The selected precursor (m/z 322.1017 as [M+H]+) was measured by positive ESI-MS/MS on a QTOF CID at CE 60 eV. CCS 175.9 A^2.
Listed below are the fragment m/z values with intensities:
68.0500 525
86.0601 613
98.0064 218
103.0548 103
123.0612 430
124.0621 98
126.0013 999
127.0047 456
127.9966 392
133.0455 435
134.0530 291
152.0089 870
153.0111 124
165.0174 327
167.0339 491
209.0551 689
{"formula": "C15H16FN3O2S", "smiles": "Cc1sc(NC(=O)C2CC(O)CN2)nc1-c1ccc(F)cc1"}
